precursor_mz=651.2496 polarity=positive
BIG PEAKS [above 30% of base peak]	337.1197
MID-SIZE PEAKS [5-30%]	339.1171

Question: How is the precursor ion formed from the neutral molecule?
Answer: [2M+Na]+
Question: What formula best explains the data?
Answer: C14H22N2O4S
Question: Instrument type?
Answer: Bruker timsTOF Pro 2
Question: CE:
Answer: stepped 20/40/60 eV
Question: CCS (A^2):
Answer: 239.9
